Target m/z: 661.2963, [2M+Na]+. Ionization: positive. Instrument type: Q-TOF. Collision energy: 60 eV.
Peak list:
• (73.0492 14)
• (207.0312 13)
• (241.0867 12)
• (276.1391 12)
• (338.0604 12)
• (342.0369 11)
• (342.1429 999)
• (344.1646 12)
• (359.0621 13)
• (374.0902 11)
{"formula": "C16H21N3O4", "smiles": "C(N)(=O)C(C)(C)NC(=O)C1CC(=O)N(c2ccccc2OC)C1", "name": "2-{[1-(2-methoxyphenyl)-5-oxopyrrolidin-3-yl]formamido}-2-methylpropanamide"}
